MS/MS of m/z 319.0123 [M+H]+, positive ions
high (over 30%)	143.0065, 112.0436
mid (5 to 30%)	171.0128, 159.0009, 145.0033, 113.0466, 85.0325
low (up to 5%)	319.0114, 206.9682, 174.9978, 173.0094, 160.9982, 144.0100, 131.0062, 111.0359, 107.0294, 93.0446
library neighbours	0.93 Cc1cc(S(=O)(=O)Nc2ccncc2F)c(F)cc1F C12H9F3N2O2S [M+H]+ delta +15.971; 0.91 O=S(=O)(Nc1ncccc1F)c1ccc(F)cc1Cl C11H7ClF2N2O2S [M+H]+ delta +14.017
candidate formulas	C7H12ClF4O5P (+1.0 ppm), C10H8F2N4O2S2 (-2.0 ppm), C12H9ClF2N2O2S (+2.8 ppm); 95 CHNOPSFCl formulas within 10 ppm
formula	C12H9ClF2N2O2S
fragments	206.9682 C7H5ClFO2S+; 131.0062 C6H5ClF+; 111.0359 C5H4FN2+; 107.0294 C7H4F+
smiles	Cc1cc(S(=O)(=O)Nc2ccncc2F)c(Cl)cc1F
instrument	Bruker timsTOF Pro 2
collision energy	40 eV
ccs	166.4
